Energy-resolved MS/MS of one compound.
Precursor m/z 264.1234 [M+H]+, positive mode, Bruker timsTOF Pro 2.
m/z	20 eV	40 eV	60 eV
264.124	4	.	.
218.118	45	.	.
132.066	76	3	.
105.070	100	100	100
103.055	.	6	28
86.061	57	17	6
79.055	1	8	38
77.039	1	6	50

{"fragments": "218.118 C13H16NO2+; 132.066 C5H10NO3+; 105.070 C8H9+; 103.055 C8H7+; 86.061 C4H8NO+; 79.055 C6H7+; 77.039 C6H5+", "formula": "C14H17NO4", "smiles": "Cc1ccc(CC(=O)NC2CCOC2C(=O)O)cc1", "name": "rac-(2R,3S)-3-[2-(4-methylphenyl)acetamido]oxolane-2-carboxylic acid"}
